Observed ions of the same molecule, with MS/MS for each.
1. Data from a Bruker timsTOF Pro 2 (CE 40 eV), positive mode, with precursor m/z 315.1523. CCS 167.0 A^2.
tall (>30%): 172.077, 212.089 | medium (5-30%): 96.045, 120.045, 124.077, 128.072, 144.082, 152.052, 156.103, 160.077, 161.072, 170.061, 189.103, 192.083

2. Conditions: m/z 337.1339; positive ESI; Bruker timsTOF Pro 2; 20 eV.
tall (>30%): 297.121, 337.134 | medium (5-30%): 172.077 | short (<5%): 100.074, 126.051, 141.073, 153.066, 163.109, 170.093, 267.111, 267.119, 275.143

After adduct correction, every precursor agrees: 314.1450 from 315.1523 as [M+H]+, 314.1447 from 337.1339 as [M+Na]+.
1. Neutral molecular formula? C15H20F2N2O3
2. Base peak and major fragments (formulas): from the [M+H]+ precursor, 212.089 C11H12F2NO+; 156.103 C8H14NO2+; 128.072 C6H10NO2+
3. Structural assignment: COCCC(=O)NC1CCN(c2ccccc2OC(F)F)C1
4. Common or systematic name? N-{1-[2-(difluoromethoxy)phenyl]pyrrolidin-3-yl}-3-methoxypropanamide
